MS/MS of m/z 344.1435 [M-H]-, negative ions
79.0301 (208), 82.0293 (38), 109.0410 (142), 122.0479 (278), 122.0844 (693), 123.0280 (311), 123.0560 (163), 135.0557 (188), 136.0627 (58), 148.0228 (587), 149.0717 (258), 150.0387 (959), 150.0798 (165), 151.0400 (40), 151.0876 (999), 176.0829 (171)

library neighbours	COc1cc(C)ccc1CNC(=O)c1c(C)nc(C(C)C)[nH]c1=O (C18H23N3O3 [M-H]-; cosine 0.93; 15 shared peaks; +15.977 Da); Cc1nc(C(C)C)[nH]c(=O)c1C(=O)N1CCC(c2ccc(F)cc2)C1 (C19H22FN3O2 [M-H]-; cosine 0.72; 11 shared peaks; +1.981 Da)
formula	C18H23N3O2S
fragments	151.0876 C8H11N2O-; 150.0387 C8H8NS-; 122.0844 C7H10N2-
groups	amide, thioether, benzene ring, pyrimidine
smiles	CSc1cc(C)ccc1CNC(=O)c1c(C)nc(C(C)C)[nH]c1=O
instrument	Bruker timsTOF Pro 2
collision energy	60 eV
ccs	192.6
